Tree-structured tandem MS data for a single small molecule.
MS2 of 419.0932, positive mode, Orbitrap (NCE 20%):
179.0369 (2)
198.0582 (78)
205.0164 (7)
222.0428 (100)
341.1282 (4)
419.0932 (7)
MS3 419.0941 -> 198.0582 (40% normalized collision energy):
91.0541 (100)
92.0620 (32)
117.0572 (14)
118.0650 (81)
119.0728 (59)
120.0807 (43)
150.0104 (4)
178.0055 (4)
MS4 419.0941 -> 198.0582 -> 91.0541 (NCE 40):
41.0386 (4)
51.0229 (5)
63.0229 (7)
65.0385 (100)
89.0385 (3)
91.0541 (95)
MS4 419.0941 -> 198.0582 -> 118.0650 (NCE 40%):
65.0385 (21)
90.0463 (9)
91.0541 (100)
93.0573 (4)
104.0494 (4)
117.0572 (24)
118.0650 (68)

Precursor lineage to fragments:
C19H20ClN4O3S+ -(C10H8ClN3O)-> C9H12NO2S+ -(CH4O2S)-> C8H8N+
ADDUCT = [M+H]+
FORMULA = C19H19ClN4O3S
SMILES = N(C(=O)c1cn[nH]c1-c1ccc(Cl)cc1)C(C)c1cccc(NS(C)(=O)=O)c1
